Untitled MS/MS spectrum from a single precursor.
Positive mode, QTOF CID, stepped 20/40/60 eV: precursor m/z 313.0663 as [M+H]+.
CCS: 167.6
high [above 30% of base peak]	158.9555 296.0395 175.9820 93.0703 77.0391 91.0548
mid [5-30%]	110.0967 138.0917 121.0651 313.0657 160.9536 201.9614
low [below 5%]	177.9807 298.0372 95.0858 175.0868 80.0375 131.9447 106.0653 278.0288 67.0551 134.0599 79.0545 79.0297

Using [M+H]+, the arithmetic 313.0663 - 1.0073 gives 312.0590 Da for M.
Allowing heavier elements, C12H17BrN4O fits at +1.4 ppm (RDBE 6).
Identify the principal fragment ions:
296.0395 C12H15BrN3O+, loss of ammonia (H3N)
175.9820 C4H7BrN3+, loss of C8H11NO
158.9555 C4H4BrN2+, loss of C8H14N2O
93.0703 C7H9+, loss of C5H9BrN4O
77.0391 C6H5+, loss of C6H13BrN4O
Bond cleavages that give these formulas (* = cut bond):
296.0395 *C1CC2CC(C(=O)NCc3[nH]ncc3Br)CC12
175.9820 *NCc1[nH]ncc1Br
158.9555 *Cc1[nH]ncc1Br
93.0703 *C1CC2CC(*)C2C1
Structure: NC1CC2CC(C(=O)NCc3[nH]ncc3Br)CC12 (C12H17BrN4O).
